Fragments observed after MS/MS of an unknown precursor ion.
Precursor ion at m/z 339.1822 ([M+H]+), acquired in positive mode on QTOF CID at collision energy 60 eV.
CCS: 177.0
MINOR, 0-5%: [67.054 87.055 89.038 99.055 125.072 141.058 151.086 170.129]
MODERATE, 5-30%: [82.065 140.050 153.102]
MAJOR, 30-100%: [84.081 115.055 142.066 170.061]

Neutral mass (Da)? 338.1743. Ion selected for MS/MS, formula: C19H23N4O2+. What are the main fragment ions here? 170.061 C11H8NO+, 153.102 C8H13N2O+, 142.066 C10H8N+, 140.050 C10H6N+, 99.055 C4H7N2O+, 87.055 C3H7N2O+, 84.081 C5H10N+, 82.065 C5H8N+. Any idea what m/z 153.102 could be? C8H13N2O+. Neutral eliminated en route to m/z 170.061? C8H15N3O. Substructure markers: 84.081 = tetrahydropyridinium (piperidine type). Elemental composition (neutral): C19H22N4O2. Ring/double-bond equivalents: 11. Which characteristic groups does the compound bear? amide, urea, benzene ring, pyridine, piperidine. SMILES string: O=C(Cc1cnc2ccccc2c1)N1CCCC(N2CCNC2=O)C1.
